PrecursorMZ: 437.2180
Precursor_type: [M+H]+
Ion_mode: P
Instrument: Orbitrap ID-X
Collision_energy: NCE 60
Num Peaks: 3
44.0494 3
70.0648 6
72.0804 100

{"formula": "C24H28N4O4", "groups": "amide; methoxy; tertiary amine; benzene ring; pyrazole", "name": "chroman 1", "smiles": "COc1ccc2c(c1)CC(C(=O)Nc1ccc(-c3cn[nH]c3)cc1OCCN(C)C)CO2"}
